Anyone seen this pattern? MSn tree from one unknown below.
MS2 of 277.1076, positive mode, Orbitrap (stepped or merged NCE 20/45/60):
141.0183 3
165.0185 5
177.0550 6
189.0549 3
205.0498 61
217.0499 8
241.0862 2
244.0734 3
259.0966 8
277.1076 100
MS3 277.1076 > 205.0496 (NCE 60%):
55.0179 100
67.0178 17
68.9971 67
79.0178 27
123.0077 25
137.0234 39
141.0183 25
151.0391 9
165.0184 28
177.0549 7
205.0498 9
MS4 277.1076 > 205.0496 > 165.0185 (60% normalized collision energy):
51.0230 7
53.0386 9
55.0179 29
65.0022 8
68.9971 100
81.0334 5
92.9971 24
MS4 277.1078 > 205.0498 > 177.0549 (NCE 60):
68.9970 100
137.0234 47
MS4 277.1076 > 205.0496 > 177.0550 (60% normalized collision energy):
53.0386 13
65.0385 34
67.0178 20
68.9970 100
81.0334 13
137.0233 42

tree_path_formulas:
C15H17O5+ -(C4H8O)-> C11H9O4+ -(C3H4)-> C8H5O4+
C15H17O5+ -(C4H8O)-> C11H9O4+ -(CO)-> C10H9O3+
C15H17O5+ -(C4H8O)-> C11H9O4+ -(CO)-> C10H9O3+
Ion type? [M+H]+. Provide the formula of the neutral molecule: C15H16O5. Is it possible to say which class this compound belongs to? 1-benzopyrans. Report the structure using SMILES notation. Cc1cc(=O)c2c(O)c3c(cc2o1)OC(C(C)(C)O)C3. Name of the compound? Visammiol. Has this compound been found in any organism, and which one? Ammi visnaga, Angelica lucida, Angelica japonica, Angelica gmelinii.
